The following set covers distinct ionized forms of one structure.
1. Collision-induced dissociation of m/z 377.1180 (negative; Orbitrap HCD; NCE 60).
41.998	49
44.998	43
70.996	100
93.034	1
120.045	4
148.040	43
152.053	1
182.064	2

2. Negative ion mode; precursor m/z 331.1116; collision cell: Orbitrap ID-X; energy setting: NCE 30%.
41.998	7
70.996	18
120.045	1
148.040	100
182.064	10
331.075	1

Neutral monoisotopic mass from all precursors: 332.1198 from 377.1180 as [M+HCOO]-; 332.1189 from 331.1116 as [M-H]-.
1. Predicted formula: C17H20N2O3S
2. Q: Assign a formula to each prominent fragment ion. from the [M-H]- precursor, 182.064 C9H12NOS-; 148.040 C8H6NO2-; 41.998 CNO-
3. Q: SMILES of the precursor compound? Cc1nc(C2CCCOC2)sc1C(=O)NCc1cccc(O)c1
4. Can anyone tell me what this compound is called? N-[(3-hydroxyphenyl)methyl]-4-methyl-2-(oxan-3-yl)-1,3-thiazole-5-carboxamide
